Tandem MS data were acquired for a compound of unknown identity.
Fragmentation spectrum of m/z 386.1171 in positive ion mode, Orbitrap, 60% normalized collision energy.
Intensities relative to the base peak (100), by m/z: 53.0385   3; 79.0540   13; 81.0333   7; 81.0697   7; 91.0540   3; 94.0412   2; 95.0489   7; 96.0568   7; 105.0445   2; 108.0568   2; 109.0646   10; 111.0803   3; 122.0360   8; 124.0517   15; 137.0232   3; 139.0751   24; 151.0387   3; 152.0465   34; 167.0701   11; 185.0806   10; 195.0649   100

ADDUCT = [M+H]+
FORMULA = C19H19N3O4S
SMILES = COc1cc(C(=O)Nc2nnc(Cc3ccccc3)s2)cc(OC)c1OC
